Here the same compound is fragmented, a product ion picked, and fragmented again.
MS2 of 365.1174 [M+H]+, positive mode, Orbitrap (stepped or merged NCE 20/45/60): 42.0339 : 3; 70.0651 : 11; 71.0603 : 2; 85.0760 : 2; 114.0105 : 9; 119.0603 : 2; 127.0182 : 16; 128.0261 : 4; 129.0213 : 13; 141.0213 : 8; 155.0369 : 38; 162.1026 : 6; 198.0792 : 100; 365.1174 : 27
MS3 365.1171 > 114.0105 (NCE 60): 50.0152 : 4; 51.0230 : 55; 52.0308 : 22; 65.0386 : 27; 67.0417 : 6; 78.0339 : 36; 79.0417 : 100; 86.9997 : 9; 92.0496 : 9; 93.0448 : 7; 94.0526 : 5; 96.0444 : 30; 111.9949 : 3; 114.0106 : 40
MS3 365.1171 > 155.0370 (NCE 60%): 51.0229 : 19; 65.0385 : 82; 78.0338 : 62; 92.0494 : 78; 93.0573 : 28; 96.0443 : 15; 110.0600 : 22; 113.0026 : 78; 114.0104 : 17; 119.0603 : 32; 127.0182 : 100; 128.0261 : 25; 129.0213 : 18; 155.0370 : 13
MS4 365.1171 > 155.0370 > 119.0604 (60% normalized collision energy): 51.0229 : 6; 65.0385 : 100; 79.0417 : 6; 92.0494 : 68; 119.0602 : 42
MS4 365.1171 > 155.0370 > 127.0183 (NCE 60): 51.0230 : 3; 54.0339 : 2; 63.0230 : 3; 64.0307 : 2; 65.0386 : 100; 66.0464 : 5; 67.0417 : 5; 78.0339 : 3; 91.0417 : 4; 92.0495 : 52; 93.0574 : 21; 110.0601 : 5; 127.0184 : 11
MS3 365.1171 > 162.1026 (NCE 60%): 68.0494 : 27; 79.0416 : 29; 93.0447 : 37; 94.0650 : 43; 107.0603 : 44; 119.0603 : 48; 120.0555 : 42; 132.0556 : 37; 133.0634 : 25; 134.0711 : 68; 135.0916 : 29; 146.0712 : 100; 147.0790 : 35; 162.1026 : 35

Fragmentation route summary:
C17H19ClFN4O2+ -(C12H14FN3O2)-> C5H5ClN+
C17H19ClFN4O2+ -(C10H11FN2O2)-> C7H8ClN2+ -(ClH)-> C7H7N2+
C17H19ClFN4O2+ -(C10H11FN2O2)-> C7H8ClN2+ -(CH2N)-> C6H6ClN+
C17H19ClFN4O2+ -(C8H7ClFNO2)-> C9H12N3+
Q: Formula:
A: C17H18ClFN4O2
Q: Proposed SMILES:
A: COc1ccc(NC(=O)N2CCN(c3ccncc3Cl)CC2)cc1F
